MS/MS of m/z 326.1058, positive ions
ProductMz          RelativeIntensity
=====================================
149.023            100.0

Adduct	[M+H]+
Candidate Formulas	C13H13F2N5O3 (-0.4 ppm), C15H19NO5S (+0.4 ppm), C17H16N3O2P (+1.6 ppm), C8H16F5N5OS (-3.2 ppm), C16H15N5OS (-3.7 ppm); 28 CHNOPSFCl formulas within 5 ppm
Formula	C15H19NO5S
Fragments	149.023 C8H5O3+
Rdbe	7
Smiles	CC(C)CS(=O)(=O)C1CN(C(=O)c2ccc3c(c2)OCO3)C1
Instrument	Orbitrap ID-X
Collision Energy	NCE 30
